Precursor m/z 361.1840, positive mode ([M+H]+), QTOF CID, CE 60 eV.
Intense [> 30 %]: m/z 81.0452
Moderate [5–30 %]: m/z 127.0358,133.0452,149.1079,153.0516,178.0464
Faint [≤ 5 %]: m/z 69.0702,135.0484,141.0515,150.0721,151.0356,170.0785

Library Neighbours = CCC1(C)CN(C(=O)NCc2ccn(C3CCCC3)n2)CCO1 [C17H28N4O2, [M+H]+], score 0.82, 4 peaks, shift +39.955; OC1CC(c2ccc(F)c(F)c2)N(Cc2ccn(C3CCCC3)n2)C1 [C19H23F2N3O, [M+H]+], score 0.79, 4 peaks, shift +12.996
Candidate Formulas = C19H22F2N4O (+1.5 ppm), C11H29N4O7P (-1.8 ppm), C12H27F2N4O4P (+8.1 ppm), C9H26ClFN10S (+8.9 ppm), C10H26ClFN8O3 (-9.2 ppm); 62 CHNOPSFCl formulas within 10 ppm
Formula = C19H22F2N4O
Fragments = 178.0464 C10H6F2N+; 170.0785 C9H10F2N+; 153.0516 C9H7F2+; 151.0356 C9H5F2+; 141.0515 C8H7F2+; 133.0452 C9H6F+; 127.0358 C7H5F2+; 81.0452 C4H5N2+
Name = N-[(1-cyclopentyl-1H-pyrazol-3-yl)methyl]-5,7-difluoro-1,2,3,4-tetrahydroisoquinoline-2-carboxamide
Smiles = O=C(NCc1ccn(C2CCCC2)n1)N1CCc2c(F)cc(F)cc2C1
